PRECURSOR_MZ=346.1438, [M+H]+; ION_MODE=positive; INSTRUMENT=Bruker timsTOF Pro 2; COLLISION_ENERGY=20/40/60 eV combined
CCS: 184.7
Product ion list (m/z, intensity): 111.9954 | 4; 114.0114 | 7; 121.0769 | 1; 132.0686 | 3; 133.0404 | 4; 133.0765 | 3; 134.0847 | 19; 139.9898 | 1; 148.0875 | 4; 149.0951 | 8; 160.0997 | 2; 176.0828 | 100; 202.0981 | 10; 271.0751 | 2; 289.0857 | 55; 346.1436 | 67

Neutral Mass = 345.1356
Precursor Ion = C17H21ClN5O+
Fragments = 289.0857 C14H14ClN4O+, 202.0981 C11H12N3O+, 134.0847 C8H10N2+
Formula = C17H20ClN5O
Rdbe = 10
Groups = amide; tertiary amine; aniline nitrogen; pyridine; piperazine; aryl chloride
Smiles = CN1CCN(c2cc(CNC(=O)c3ncccc3Cl)ccn2)CC1
